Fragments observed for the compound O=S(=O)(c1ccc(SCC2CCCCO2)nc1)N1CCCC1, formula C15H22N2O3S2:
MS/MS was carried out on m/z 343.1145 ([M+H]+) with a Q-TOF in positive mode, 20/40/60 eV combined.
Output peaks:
Ion m/z,rel_int,Annotation
343.115,100,C15H23N2O3S2+
245.042,17,C9H13N2O2S2+
81.070,15,C6H9+
70.065,12,C4H8N+
112.022,9,C5H6NS+
79.055,8,C6H7+
226.090,5,
128.017,4,
175.984,4,C5H6NO2S2+
274.057,3,C11H16NO3S2+
210.095,3,C11H16NOS+
78.034,3,C5H4N+
CCS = 181.3
